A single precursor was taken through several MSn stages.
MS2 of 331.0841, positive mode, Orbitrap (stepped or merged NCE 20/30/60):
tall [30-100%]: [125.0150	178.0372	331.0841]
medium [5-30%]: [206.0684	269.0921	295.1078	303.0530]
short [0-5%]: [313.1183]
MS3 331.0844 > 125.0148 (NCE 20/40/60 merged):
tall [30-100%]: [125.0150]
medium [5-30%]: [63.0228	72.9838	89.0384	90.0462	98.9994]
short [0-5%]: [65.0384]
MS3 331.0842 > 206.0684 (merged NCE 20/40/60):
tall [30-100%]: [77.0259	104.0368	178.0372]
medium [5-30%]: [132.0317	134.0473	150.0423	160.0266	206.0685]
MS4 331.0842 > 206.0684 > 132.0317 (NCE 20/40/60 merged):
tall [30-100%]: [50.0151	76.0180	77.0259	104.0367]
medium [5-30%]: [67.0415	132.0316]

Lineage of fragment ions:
C17H16ClN2O3+ -(C10H10N2O3)-> C7H6Cl+
C17H16ClN2O3+ -(C7H6Cl)-> C10H10N2O3+ -(C3H6O2)-> C7H4N2O+
{"adduct": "[M+H]+", "formula": "C17H15ClN2O3", "smiles": "CCOC(=O)c1cn2cccc(OCc3ccc(Cl)cc3)c2n1"}
